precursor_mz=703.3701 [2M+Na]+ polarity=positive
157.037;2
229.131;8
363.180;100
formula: C19H24N4O2
groups: aniline nitrogen; urea; benzene ring; pyridine
name: 3-[(4-ethyl-3,4-dihydro-2H-1,4-benzoxazin-2-yl)methyl]-3-methyl-1-[(pyridin-2-yl)methyl]urea
smiles: CCN1CC(CN(C)C(=O)NCc2ccccn2)Oc2ccccc21
instrument: Bruker timsTOF Pro 2
collision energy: stepped 20/40/60 eV
ccs: 257.7
